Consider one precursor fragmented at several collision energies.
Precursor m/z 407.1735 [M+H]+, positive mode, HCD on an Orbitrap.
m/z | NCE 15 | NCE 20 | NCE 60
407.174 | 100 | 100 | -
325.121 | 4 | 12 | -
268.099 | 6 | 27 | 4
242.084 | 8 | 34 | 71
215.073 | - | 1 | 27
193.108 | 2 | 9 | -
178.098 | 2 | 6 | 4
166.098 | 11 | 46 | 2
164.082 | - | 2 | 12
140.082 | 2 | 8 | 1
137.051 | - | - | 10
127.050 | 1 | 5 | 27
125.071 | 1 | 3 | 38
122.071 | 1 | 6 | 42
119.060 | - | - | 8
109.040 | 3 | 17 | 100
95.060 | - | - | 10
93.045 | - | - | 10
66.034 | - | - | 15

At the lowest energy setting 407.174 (C20H20FN8O+) is the base peak; at the highest, 109.040 (C5H5N2O+) is.
Q: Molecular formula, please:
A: C20H19FN8O
Q: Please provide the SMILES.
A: CN(C(=O)c1ccn(C)n1)C1CN(c2ccc3nnc(-c4cccc(F)c4)n3n2)C1
